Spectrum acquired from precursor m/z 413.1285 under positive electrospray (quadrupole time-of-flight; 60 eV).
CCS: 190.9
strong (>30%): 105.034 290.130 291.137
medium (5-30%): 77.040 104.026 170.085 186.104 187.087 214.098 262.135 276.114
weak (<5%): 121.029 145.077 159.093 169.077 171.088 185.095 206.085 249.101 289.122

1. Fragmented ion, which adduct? [M+H]+
2. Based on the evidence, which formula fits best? C20H20N4O4S
3. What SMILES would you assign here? Cc1cc(C)n(-c2cccc(NC(=O)c3ccc(S(=O)(=O)CC(N)=O)cc3)c2)n1
